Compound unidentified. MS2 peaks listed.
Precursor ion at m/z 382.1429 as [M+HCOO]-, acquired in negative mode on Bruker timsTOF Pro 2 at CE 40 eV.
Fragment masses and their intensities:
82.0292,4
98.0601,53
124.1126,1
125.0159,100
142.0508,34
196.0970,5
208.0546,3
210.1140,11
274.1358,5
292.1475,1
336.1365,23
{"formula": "C18H24ClNO3", "groups": "lactone; amide; benzene ring; aryl chloride", "smiles": "CC(C)C(C)(Cc1ccc(Cl)cc1)NC(=O)CC1COC(=O)C1", "name": "N-[1-(4-chlorophenyl)-2,3-dimethylbutan-2-yl]-2-(5-oxooxolan-3-yl)acetamide"}
